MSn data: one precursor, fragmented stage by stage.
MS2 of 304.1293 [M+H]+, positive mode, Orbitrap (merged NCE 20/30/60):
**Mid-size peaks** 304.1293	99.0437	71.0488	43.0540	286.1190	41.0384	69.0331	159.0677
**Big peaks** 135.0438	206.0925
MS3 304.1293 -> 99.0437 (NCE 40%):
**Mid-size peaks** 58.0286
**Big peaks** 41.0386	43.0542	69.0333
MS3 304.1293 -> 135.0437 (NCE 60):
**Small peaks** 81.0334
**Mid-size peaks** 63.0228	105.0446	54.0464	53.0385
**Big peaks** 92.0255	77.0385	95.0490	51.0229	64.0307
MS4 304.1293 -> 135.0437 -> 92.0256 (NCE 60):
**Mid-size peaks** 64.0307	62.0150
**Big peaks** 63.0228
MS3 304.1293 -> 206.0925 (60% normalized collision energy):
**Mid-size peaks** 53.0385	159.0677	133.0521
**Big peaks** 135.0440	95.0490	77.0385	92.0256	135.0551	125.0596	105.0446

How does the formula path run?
C15H18N3O4+ -(C10H11N3O2)-> C5H7O2+
C15H18N3O4+ -(C5H6O2)-> C10H12N3O2+
Question: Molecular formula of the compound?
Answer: C15H17N3O4
Question: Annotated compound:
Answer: N-{[5-(4-METHOXYPHENYL)-1,2,4-OXADIAZOL-3-YL]METHYL}OXOLANE-3-CARBOXAMIDE
Question: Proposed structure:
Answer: COc1ccc(-c2nc(CNC(=O)C3CCOC3)no2)cc1
